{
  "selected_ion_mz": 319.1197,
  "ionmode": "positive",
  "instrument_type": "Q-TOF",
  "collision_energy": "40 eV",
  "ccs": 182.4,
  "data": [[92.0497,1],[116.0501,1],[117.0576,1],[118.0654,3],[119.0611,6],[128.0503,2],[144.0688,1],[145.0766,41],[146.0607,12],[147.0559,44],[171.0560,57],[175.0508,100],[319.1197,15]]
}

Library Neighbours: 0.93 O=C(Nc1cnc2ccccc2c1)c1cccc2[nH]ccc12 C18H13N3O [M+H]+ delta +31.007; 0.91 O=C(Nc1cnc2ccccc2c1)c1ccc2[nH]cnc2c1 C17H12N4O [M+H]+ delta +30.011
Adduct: [M+H]+
Candidate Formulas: C18H14N4O2 (+2.4 ppm), C10H18N6O4S (+4.4 ppm), C15H15F5N2 (-9.8 ppm); 59 CHNOPSFCl formulas within 10 ppm
Formula: C18H14N4O2
Fragments: 175.0508 C9H7N2O2+, 171.0560 C10H7N2O+, 147.0559 C8H7N2O+, 145.0766 C9H9N2+, 119.0611 C7H7N2+
Smiles: Cn1c(=O)[nH]c2ccc(C(=O)Nc3cnc4ccccc4c3)cc21
Name: 3-methyl-2-oxo-N-(quinolin-3-yl)-2,3-dihydro-1H-1,3-benzodiazole-5-carboxamide
